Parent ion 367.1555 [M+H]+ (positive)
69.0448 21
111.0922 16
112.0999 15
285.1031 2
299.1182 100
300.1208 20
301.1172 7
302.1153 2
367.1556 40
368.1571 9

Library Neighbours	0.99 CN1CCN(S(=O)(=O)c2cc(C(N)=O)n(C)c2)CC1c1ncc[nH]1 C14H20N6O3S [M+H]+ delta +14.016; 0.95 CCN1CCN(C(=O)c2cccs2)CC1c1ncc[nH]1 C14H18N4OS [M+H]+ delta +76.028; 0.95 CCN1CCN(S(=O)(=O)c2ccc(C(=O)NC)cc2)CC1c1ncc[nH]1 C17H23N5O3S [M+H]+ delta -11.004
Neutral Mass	366.1474
Formula	C15H22N6O3S
Fragments	299.1182 C12H19N4O3S+, 112.0999 C6H12N2+, 111.0922 C6H11N2+, 69.0448 C3H5N2+
Groups	amide; tertiary amine; sulfonamide; piperazine; imidazole
Smiles	CCN1CCN(S(=O)(=O)c2cc(C(N)=O)n(C)c2)CC1c1ncc[nH]1
Instrument	Bruker timsTOF Pro 2
Collision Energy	20 eV
Ccs	186.9
